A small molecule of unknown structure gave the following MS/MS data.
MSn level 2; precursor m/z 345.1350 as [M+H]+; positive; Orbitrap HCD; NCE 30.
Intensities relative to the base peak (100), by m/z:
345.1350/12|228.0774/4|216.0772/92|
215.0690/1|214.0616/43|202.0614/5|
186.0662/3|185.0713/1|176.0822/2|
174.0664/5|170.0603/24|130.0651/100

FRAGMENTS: 216.0772 C11H10N3O2+, 214.0616 C11H8N3O2+, 202.0614 C10H8N3O2+, 170.0603 C11H8NO+, 130.0651 C9H8N+
FORMULA: C20H16N4O2
RDBE: 15
NAME: Glyantrypine
SMILES: O=C1NCc2nc3ccccc3c(=O)n2C1Cc1c[nH]c2ccccc12
MAIN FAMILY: Trichocomaceae
